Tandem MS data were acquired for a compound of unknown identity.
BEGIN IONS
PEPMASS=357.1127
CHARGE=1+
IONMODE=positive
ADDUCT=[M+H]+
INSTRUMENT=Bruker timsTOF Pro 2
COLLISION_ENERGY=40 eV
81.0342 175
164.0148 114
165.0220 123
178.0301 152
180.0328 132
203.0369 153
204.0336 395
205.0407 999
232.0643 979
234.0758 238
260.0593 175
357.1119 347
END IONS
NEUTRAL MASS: 356.1040
PRECURSOR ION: C18H18ClN4O2+
FRAGMENTS: 260.0593 C13H11ClN3O+; 232.0643 C12H11ClN3+; 204.0336 C10H7ClN3+; 203.0369 C11H8ClN2+; 180.0328 C8H7ClN3+; 165.0220 C8H6ClN2+; 81.0342 C5H5O+
FORMULA: C18H17ClN4O2
RDBE: 12
GROUPS: amide, aniline nitrogen, benzene ring, pyrrolidine, furan, pyrimidine, aryl chloride
SMILES: O=C(NCc1ccco1)C1CCCN1c1ncnc2cc(Cl)ccc12
